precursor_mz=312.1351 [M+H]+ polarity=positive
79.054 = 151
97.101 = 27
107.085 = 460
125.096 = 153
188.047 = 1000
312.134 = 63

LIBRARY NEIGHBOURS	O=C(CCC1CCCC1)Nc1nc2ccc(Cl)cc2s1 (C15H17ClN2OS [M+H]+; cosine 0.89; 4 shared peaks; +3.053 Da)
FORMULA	C16H22ClNO3
FRAGMENTS	188.047 C8H11ClNO2+; 125.096 C8H13O+; 107.085 C8H11+; 79.054 C6H7+
GROUPS	amide; methoxy; benzene ring; aryl chloride
SMILES	COc1cc(NC(=O)CCC2CCCC2)c(OC)cc1Cl
INSTRUMENT	Orbitrap ID-X
COLLISION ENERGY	NCE 20%
